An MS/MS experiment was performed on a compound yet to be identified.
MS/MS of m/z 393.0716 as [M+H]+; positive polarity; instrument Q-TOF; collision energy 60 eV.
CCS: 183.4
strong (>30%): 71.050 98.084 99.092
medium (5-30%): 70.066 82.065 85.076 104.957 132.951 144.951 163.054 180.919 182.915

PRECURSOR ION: C15H22ClN2O4S2+
FORMULA: C15H21ClN2O4S2
RDBE: 6
GROUPS: amide; sulfonamide; thiophene; aryl chloride
SMILES: O=C(CC1CCCO1)N1CCCN(S(=O)(=O)c2ccc(Cl)s2)CC1
